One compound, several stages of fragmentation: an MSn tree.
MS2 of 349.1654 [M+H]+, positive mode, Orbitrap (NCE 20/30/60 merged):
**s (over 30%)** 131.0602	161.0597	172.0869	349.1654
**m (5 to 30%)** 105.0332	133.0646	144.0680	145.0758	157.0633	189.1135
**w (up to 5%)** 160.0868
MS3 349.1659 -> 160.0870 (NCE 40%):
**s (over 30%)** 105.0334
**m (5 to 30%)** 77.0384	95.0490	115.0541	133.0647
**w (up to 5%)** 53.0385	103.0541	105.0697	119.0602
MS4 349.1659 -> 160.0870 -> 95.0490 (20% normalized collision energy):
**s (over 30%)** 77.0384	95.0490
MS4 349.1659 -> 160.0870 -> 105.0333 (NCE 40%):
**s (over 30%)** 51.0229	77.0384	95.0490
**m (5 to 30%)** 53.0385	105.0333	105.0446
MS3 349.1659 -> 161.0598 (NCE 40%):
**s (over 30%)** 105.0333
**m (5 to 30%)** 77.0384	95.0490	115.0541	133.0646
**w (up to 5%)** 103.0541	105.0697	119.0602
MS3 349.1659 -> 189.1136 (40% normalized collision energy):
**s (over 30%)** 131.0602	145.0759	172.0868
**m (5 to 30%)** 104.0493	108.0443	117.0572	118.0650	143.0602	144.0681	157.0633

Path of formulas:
C20H21N4O2+ -(C11H11NO2)-> C9H10N3+
C20H21N4O2+ -(C10H12N4)-> C10H9O2+
C20H21N4O2+ -(C10H8O2)-> C10H13N4+
Formula: C20H20N4O2
Smiles: Cn1cc(-c2ncccc2CNC(=O)CCC(=O)c2ccccc2)cn1
